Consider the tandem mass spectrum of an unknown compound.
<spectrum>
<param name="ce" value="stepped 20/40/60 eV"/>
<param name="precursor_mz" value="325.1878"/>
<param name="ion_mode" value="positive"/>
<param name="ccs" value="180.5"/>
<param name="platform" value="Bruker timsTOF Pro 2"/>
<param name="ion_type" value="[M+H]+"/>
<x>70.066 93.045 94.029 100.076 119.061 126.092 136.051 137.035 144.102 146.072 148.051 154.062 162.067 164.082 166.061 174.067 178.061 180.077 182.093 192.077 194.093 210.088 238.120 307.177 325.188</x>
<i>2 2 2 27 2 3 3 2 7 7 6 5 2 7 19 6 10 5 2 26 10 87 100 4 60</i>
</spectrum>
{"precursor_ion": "C15H25N4O4+", "formula": "C15H24N4O4", "name": "ethyl 2-{[1-hydroxy-3-(morpholin-4-yl)propan-2-yl]amino}-4-methylpyrimidine-5-carboxylate", "smiles": "OCC(CN1CCOCC1)Nc1ncc(C(=O)OCC)c(C)n1"}
